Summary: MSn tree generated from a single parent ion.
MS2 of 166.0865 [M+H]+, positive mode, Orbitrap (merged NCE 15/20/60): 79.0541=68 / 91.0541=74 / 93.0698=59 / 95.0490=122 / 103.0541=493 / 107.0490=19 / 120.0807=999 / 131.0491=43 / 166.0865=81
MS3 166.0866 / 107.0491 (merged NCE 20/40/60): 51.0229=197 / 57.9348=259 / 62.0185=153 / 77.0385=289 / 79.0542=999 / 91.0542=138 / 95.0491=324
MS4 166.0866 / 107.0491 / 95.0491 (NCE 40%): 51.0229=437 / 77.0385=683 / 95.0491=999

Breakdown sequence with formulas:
C9H12NO2+, minus C2H5NO gives C7H7O+, minus C gives C6H7O+
Formula	C9H11NO2
Class	Organic acids and derivatives > Carboxylic acids and derivatives > Amino acids, peptides, and analogues
Name	phenylalanine
Smiles	NC(Cc1ccccc1)C(=O)O
Reported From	Caenorhabditis elegans, Escherichia coli, Atractylodes lancea and others
